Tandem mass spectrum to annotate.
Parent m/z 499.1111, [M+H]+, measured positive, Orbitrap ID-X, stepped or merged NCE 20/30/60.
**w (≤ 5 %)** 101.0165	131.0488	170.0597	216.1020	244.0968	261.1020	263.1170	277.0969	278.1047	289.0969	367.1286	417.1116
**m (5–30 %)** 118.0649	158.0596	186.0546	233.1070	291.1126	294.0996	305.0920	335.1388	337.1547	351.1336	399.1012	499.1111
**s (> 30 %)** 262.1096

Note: [M+H]+ assumed; M = 499.1111 - 1.0073 = 498.1038 Da.
Filtering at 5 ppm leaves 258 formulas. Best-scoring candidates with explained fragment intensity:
C22H20FN6O3PS -0.2 ppm, 100%
C16H19F4N6O6P -0.3 ppm, 100%
C23H22N4O5S2 +1.3 ppm, 100%
Result: C23H22N4O5S2 (+1.3 ppm, RDBE 15). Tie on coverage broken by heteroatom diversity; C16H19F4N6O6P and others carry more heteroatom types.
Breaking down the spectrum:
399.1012 C20H19N2O5S+, loss of C3H4N2S
337.1547 C20H21N2O3+, loss of C3H2N2O2S2
335.1388 C20H19N2O3+, loss of C3H4N2O2S2
305.0920 C18H13N2O3+, loss of C5H10N2O2S2
291.1126 C18H15N2O2+, loss of C5H8N2O3S2
118.0649 C8H8N+, loss of C15H15N3O5S2
Give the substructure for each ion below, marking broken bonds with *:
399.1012 *S(=O)(=O)c1ccc(NC2=CC(C)(C(=O)OCC)N(c3ccccc3)C2=O)cc1
337.1547 *c1ccc(NC2=CC(C)(C(=O)OCC)N(c3ccccc3)C2=O)cc1
335.1388 *c1ccc(NC2=CC(C)(C(=O)OCC)N(c3ccccc3)C2=O)cc1
305.0920 *OC(=O)C1(C)C=C(Nc2ccc(*)cc2)C(=O)N1c1ccccc1
ID: CCOC(=O)C1(C)C=C(Nc2ccc(S(=O)(=O)Nc3nccs3)cc2)C(=O)N1c1ccccc1  FORMULA: C23H22N4O5S2
